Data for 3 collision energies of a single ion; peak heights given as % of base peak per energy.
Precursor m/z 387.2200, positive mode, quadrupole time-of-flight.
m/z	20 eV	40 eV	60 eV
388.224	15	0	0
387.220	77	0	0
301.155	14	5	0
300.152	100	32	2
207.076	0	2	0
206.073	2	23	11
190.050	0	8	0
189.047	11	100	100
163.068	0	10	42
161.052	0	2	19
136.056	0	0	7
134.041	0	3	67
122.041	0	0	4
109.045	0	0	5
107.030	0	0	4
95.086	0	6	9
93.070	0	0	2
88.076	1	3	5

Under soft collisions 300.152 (C17H19FN3O+) leads; under hard collisions 189.047 (C10H6FN2O+) leads.
1. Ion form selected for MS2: [M+H]+
2. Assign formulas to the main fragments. 300.152 C17H19FN3O+; 206.073 C10H9FN3O+; 189.047 C10H6FN2O+; 163.068 C9H8FN2+; 161.052 C9H6FN2+
3. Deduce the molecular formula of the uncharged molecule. C21H27FN4O2
4. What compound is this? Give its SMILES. O=C(NCC1(N2CCOCC2)CCCCC1)c1cncn1-c1ccc(F)cc1
